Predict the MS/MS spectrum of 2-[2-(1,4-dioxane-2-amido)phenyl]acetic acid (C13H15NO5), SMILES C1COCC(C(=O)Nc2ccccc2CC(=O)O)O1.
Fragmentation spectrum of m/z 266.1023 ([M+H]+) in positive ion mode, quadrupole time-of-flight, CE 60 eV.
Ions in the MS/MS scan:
Peak m/z,relative abundance %,label
77.0396,37,C6H5+
79.0553,23,C6H7+
87.0468,4,
89.0387,2,C7H5+
104.0475,3,
105.0337,24,C7H5O+
106.0655,100,C7H8N+
116.0502,21,C8H6N+
130.0651,9,C9H8N+
133.0538,6,C8H7NO+
134.0555,5,
134.0604,36,C8H8NO+
